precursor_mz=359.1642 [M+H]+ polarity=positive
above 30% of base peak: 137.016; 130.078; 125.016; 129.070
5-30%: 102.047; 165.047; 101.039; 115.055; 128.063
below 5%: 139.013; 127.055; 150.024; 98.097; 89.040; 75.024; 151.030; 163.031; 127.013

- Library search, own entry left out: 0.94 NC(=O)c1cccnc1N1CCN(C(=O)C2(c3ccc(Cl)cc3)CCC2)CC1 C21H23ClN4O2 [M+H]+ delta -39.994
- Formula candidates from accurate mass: C19H23ClN4O (+2.5 ppm), C14H28FO7P (+3.5 ppm), C12H26N2O10 (-5.1 ppm), C15H27N4O2PS (-6.5 ppm); 73 CHNOPSFCl formulas within 10 ppm
- Composition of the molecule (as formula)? C19H23ClN4O
- Elucidated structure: O=C(N1CCCC(Cn2cncn2)C1)C1(c2ccc(Cl)cc2)CCC1
- Instrument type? Bruker timsTOF Pro 2
- CE: 60 eV
- CCS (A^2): 187.0
